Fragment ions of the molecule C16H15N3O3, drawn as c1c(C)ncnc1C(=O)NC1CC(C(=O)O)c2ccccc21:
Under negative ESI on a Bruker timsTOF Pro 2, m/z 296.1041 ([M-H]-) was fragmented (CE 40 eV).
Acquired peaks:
**dominant (30-100%)** 93.0449 [C5H5N2-], 115.0546 [C9H7-], 130.0659 [C9H8N-], 136.0514 [C6H6N3O-]
**minor (0-5%)** 108.0557 [C5H6N3-], 252.1106
